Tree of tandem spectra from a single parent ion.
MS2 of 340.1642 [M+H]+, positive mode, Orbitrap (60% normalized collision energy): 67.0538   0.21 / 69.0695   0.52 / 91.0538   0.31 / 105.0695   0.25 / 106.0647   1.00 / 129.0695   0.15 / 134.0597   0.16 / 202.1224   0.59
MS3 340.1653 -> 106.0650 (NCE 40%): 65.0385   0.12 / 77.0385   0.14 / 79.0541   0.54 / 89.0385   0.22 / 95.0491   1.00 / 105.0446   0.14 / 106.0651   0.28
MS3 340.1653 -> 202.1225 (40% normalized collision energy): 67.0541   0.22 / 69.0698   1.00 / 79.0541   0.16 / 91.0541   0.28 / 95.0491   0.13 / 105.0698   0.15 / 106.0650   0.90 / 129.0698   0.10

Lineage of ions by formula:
C19H22N3O3+ -(C12H14N2O3)-> C7H8N+
C19H22N3O3+ -(C6H6N2O2)-> C13H16NO+
Formula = C19H21N3O3
Smiles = O=C(O)c1cccc(NCc2cccc(NC(=O)C3CCCC3)c2)n1
